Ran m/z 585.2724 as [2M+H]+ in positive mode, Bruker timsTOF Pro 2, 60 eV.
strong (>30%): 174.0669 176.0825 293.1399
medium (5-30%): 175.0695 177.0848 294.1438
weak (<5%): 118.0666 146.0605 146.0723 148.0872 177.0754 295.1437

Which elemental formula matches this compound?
C17H16N4O
Moieties:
amide; benzene ring; pyridine; pyrazole
Elucidated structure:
Cc1nn(C)c2ncc(C(=O)N3CCc4ccccc43)cc12
Proper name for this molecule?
1-{1,3-dimethyl-1H-pyrazolo[3,4-b]pyridine-5-carbonyl}-2,3-dihydro-1H-indole
